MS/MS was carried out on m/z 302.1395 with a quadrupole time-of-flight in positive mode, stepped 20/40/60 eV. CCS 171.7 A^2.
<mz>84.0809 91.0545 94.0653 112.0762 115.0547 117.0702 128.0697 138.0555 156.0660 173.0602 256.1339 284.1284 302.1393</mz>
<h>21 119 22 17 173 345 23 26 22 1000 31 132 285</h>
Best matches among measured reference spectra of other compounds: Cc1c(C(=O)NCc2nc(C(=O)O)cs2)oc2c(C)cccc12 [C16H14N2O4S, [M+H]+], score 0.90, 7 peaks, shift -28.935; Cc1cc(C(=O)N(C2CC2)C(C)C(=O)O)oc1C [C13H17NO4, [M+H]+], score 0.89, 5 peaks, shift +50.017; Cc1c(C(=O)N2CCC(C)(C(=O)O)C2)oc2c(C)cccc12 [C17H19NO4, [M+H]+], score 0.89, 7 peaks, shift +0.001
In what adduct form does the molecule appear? [M+H]+
Chemical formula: C17H19NO4
Annotated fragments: 173.0602 C11H9O2+, 117.0702 C9H9+, 115.0547 C9H7+
SMILES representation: Cc1cc2cc(C(=O)N3CCCC(C(=O)O)C3)oc2cc1C
